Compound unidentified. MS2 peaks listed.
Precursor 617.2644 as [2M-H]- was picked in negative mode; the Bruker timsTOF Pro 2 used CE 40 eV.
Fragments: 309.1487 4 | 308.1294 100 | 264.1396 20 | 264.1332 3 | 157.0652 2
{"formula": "C19H19NO3", "smiles": "O=C(CC1(c2ccccc2)CC1)NCc1cccc(C(=O)O)c1"}
